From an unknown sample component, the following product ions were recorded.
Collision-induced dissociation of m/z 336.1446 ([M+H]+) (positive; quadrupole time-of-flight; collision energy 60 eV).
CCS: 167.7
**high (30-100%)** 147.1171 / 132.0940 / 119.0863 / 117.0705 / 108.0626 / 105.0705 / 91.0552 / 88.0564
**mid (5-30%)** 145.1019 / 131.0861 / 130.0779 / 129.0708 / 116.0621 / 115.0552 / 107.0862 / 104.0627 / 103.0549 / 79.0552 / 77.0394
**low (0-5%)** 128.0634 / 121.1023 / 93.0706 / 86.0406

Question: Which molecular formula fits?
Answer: C15H23F2NO3S
Question: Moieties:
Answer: alcohol, sulfonamide, benzene ring
Question: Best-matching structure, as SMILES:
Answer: Cc1c(C)c(C)c(S(=O)(=O)N(CCO)CC(F)F)c(C)c1C
